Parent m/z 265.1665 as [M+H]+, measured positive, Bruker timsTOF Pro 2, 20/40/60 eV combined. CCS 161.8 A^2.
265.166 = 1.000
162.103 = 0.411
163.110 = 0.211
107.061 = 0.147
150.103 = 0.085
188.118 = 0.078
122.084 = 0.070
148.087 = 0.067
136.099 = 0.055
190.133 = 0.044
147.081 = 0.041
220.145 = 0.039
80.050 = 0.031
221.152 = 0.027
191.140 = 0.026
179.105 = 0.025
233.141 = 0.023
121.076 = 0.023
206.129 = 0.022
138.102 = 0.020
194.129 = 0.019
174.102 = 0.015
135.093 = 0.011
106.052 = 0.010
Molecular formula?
C13H20N4O2
Proposed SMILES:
C(N)(=O)C1CC(OC)CN1c1cc(CC)nc(C)n1
